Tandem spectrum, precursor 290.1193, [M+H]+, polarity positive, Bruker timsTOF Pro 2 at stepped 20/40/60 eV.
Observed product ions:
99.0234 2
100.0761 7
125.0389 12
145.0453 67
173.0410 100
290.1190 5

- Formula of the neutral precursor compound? C16H16FNO3
- SMILES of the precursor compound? O=C(c1ccc(F)c2ccccc12)N1CC(O)CC1CO
- Record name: (3S,5S)-1-(4-fluoronaphthalene-1-carbonyl)-5-(hydroxymethyl)pyrrolidin-3-ol
